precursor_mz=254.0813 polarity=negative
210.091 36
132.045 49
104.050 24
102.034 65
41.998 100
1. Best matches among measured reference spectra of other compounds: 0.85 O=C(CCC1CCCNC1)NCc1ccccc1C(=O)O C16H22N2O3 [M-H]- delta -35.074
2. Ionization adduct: [M-H]-
3. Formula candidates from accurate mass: C10H14ClN5O (-0.4 ppm), C15H13NO3 (-3.8 ppm), C9H18ClNO5 (+4.8 ppm); 12 CHNOPSFCl formulas within 5 ppm
4. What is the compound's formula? C15H13NO3
5. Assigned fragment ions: 210.091 C14H12NO-; 132.045 C8H6NO-; 104.050 C7H6N-; 102.034 C7H4N-; 41.998 CNO-
6. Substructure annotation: carboxylic acid; amide; benzene ring
7. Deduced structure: O=C(NC(C(=O)O)c1ccccc1)c1ccccc1
8. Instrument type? Orbitrap ID-X
9. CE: 60% (normalized)
